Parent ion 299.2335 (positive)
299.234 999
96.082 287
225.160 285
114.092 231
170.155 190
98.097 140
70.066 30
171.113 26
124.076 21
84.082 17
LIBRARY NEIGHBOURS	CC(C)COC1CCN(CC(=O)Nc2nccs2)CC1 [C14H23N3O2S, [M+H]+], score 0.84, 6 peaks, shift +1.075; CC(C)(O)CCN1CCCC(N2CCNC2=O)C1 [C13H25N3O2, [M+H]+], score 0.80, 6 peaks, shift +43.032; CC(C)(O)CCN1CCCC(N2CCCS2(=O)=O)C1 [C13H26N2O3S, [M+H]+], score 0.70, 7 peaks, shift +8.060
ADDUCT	[M+H]+
NEUTRAL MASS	298.2256
FORMULA	C16H30N2O3
SMILES	CC(C)COC1CCN(CC(=O)NC2CCOCC2)CC1
INSTRUMENT	Bruker timsTOF Pro 2
COLLISION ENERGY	20/40/60 eV combined
CCS	185.1
